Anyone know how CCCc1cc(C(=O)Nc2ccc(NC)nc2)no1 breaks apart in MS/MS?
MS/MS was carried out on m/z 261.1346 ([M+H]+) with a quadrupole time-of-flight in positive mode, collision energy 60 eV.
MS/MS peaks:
76.0182 (2, C5H2N+), 80.0371 (50, C4H4N2+), 91.0298 (7, C5H3N2+), 96.0687 (4, C5H8N2+), 107.0482 (19), 108.0324 (12, C5H4N2O+), 109.0396 (9, C5H5N2O+), 119.0245 (13, C6H3N2O+), 122.0732 (2, C6H8N3+), 135.0433 (100), 148.0500 (8, C7H6N3O+), 150.0668 (25, C7H8N3O+)
Ion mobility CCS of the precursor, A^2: 167.8
